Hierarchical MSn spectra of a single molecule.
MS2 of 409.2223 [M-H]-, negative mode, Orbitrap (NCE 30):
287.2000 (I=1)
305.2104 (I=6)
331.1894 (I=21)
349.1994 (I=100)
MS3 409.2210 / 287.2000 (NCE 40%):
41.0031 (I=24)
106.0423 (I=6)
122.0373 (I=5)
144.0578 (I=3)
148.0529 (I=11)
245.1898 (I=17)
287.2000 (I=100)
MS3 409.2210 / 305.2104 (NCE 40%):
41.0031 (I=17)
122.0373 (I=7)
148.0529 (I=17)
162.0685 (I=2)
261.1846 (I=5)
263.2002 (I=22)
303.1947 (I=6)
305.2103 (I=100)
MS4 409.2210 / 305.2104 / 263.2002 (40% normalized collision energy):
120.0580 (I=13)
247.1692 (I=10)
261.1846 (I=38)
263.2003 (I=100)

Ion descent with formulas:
C22H33O7-, minus C3H6O5 gives C19H27O2-
C22H33O7-, minus C3H4O4 gives C19H29O3-, minus C2H2O gives C17H27O2-
FORMULA: C22H34O7
SMILES: CC(=O)OC(CCCCCCCCCC(C)O)Cc1cc(O)cc(O)c1C(=O)O
NAME: 2-[(2R,12S)-2-acetyloxy-12-hydroxytridecyl]-4,6-dihydroxybenzoic acid
